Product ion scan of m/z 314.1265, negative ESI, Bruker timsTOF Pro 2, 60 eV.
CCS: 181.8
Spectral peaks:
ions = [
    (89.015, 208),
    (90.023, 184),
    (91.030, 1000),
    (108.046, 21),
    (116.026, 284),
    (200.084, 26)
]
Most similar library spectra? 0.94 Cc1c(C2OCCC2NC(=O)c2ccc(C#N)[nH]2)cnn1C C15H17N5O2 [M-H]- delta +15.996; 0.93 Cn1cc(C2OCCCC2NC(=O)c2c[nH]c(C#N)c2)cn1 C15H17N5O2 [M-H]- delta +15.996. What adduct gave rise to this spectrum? [M-H]-. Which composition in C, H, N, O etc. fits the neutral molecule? C15H17N5O3. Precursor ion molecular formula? C15H16N5O3-. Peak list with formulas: 116.026 C6H2N3-, 91.030 C5H3N2-, 90.023 C5H2N2-, 89.015 C5HN2-. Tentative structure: Cc1noc(C(NC(=O)c2ccc(C#N)[nH]2)C2CCOCC2)n1.
